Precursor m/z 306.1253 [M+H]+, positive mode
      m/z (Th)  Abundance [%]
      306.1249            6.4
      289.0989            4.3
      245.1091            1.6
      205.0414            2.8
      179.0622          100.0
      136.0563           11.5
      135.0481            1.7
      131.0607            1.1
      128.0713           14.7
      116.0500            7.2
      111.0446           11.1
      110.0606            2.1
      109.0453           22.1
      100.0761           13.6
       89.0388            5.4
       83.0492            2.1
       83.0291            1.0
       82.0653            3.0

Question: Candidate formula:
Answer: C15H16FN3O3
Question: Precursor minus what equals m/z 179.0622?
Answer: C6H9NO2
Question: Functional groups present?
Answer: amide; benzene ring; aryl fluoride
Question: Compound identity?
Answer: N'-[4-(2-fluorophenyl)-1,3-oxazol-2-yl]hexanediamide
Question: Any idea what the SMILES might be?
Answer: NC(=O)CCCCC(=O)Nc1nc(-c2ccccc2F)co1
Question: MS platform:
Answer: Bruker timsTOF Pro 2
Question: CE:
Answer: 20/40/60 eV combined
Question: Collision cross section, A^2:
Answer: 168.2
